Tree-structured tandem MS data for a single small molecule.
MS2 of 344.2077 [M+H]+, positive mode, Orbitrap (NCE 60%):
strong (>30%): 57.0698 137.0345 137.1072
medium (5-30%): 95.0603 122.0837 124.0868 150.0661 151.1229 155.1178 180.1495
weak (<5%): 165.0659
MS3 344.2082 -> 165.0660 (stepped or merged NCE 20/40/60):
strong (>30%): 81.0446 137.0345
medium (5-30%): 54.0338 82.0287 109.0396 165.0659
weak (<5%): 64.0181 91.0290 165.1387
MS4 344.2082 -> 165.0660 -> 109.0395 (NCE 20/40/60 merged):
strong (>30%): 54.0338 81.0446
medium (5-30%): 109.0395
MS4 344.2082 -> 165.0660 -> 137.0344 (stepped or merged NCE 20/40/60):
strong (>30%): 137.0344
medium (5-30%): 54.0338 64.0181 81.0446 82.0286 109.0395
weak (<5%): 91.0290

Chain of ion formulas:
C18H26N5O2+ -(C10H17N3)-> C8H9N2O2+ -(C3H4O)-> C5H5N2O+
C18H26N5O2+ -(C10H17N3)-> C8H9N2O2+ -(C2H4)-> C6H5N2O2+
Deduce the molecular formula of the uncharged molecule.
C18H25N5O2
Which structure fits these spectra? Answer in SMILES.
CC(C)(C)c1cc2n(n1)CCN(C(=O)Nc1cccnc1OCC)C2
